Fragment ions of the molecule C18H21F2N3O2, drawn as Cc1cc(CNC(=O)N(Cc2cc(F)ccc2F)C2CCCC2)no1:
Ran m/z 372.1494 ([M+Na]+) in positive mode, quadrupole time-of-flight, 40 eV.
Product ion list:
- Dominant (above 30% of base peak): 127.0351 [C7H5F2+]
- Intermediate (5-30%): 101.0199 / 127.0389 [C7H6NNa+] / 142.0452 [C7H6F2N+] / 146.0616 / 161.0278 / 161.0321 [C6H6N2NaO2+] / 161.0365 / 184.0777 / 191.1226 / 238.0458 / 257.0208 / 289.1130 [C14H16F2N2NaO+]
- Minor (below 5%): 305.0923 / 372.1442
